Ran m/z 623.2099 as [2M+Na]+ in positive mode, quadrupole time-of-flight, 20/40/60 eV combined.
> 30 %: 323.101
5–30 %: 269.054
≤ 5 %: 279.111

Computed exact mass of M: 300.1110
What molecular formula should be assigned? C16H16N2O4
Please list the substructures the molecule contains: ester, benzene ring, pyrazole
Translate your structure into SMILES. O=C(OCC1CC1)c1cc(-c2ccc3c(c2)OCCO3)n[nH]1
